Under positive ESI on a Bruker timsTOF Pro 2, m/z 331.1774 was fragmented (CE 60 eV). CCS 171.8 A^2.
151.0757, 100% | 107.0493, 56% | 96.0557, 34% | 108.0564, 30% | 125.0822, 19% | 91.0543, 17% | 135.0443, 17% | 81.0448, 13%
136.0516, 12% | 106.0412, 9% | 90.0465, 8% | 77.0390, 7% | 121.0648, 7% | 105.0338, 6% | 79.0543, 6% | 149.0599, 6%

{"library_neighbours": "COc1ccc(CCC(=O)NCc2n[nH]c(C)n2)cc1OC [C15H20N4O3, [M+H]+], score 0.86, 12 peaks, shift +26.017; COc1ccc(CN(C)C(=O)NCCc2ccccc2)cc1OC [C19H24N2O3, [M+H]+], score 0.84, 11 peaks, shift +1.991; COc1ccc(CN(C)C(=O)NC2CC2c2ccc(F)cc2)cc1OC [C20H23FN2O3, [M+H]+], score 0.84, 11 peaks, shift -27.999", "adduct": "[M+H]+", "formula": "C17H22N4O3", "smiles": "COc1ccc(CC(C)C(=O)NCc2nccc(N)n2)cc1OC"}
